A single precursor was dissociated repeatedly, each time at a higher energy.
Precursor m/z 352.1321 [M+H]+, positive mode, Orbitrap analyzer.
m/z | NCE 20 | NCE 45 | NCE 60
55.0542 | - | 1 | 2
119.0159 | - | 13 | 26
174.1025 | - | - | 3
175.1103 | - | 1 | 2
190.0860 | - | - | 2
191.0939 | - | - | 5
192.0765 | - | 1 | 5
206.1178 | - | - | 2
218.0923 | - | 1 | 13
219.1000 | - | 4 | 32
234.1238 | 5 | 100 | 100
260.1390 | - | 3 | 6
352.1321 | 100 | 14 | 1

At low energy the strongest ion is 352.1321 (C16H22N3O4S+), but at high energy 234.1238 (C12H16N3O2+) outgrows it.
fragments: 234.1238 C12H16N3O2+, 219.1000 C11H13N3O2+, 218.0923 C11H12N3O2+, 119.0159 C4H7O2S+
formula: C16H21N3O4S
smiles: C(C)(C)c1cc(C(=O)OC)c2c(C)nn(C3CCS(=O)(=O)C3)c2n1
